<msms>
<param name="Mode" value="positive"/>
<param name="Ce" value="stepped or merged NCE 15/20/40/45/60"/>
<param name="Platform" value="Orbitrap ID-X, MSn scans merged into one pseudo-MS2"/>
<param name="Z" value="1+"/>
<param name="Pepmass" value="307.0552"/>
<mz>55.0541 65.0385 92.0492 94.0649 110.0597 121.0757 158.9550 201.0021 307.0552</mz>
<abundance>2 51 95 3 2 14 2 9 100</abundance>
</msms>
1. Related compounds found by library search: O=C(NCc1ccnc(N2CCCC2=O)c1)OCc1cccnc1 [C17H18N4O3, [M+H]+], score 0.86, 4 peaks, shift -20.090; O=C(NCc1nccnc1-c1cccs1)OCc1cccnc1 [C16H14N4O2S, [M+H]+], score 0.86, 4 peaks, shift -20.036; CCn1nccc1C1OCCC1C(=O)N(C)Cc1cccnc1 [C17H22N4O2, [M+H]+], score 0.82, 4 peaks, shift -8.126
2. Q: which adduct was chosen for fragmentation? [M+H]+
3. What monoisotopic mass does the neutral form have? 306.0480
4. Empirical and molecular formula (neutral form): C13H15BrN4
5. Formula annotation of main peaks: 121.0757 C7H9N2+, 92.0492 C6H6N+, 65.0385 C5H5+
6. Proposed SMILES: Brc1cnn(CC2CN(Cc3cccnc3)C2)c1
